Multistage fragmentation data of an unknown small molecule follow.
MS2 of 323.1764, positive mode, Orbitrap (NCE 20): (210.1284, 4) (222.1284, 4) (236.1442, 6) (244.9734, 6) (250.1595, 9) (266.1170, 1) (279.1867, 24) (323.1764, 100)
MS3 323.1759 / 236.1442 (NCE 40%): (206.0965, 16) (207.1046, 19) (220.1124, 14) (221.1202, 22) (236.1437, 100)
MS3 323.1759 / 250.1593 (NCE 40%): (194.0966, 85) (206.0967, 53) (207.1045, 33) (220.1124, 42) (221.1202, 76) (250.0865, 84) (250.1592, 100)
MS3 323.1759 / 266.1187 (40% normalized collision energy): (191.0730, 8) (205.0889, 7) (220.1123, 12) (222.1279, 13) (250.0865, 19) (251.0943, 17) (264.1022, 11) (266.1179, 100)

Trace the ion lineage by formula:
C20H23N2O2+, minus C3H5NO2 gives C17H18N+
C20H23N2O2+, minus C2H3NO2 gives C18H20N+
C20H23N2O2+, minus C3H7N gives C17H16NO2+
ADDUCT: [M+H]+
FORMULA: C20H22N2O2
SMILES: CCC12C=C(C(=O)O)n3c4c(c5ccccc53)CCN(CCC1)C42
NAME: Apovincaminic acid
